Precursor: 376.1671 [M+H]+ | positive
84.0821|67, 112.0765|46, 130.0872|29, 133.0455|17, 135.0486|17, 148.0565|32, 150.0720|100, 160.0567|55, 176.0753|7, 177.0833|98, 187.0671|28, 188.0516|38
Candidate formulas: C19H22FN3O4 (+1.0 ppm), C12H30N3O6PS (+1.4 ppm), C16H26FN3O4S (-7.9 ppm); 86 CHNOPSFCl formulas within 10 ppm. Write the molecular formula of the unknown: C19H22FN3O4. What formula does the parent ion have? C19H23FN3O4+. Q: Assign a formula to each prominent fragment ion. 177.0833 C10H10FN2+; 160.0567 C10H7FN+; 150.0720 C9H9FN+; 112.0765 C6H10NO+; 84.0821 C5H10N+. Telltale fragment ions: 84.0821 = tetrahydropyridinium (piperidine type). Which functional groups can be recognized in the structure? carboxylic acid; amide; benzene ring; indole; piperidine; aryl fluoride. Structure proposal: CC(=O)NC(Cc1c[nH]c2cc(F)ccc12)C(=O)N1CCCC(C(=O)O)C1. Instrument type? Bruker timsTOF Pro 2. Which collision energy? 60 eV. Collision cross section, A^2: 184.1.
